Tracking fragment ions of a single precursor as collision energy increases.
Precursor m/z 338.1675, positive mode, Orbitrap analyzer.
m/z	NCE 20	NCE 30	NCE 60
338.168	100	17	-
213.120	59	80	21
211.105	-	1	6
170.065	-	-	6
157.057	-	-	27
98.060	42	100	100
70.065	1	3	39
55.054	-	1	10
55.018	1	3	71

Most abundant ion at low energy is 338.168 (C17H22F2N3O2+); at high energy it is 98.060 (C5H8NO+).
1. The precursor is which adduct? [M+H]+
2. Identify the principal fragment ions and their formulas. 213.120 C11H15F2N2+, 157.057 C7H7F2N2+, 98.060 C5H8NO+, 70.065 C4H8N+, 55.054 C4H7+, 55.018 C3H3O+
3. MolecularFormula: C17H21F2N3O2
4. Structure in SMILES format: O=C1CCCC(C(=O)Nc2cc(F)c(F)cc2N2CCCCC2)N1
